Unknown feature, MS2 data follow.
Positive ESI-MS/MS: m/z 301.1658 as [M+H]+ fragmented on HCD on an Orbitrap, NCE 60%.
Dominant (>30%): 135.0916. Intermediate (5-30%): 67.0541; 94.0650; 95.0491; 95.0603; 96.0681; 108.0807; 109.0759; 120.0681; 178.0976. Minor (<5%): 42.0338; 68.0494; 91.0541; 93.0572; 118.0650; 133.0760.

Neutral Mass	300.1586
Precursor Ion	C16H21N4O2+
Fragments	178.0976 C9H12N3O+; 135.0916 C8H11N2+; 108.0807 C7H10N+; 95.0603 C5H7N2+; 94.0650 C6H8N+
Formula	C16H20N4O2
Rdbe	9
Groups	methoxy; urea; benzene ring; pyrazole
Smiles	COc1cccc(NC(=O)NC2CCCc3nn(C)cc32)c1
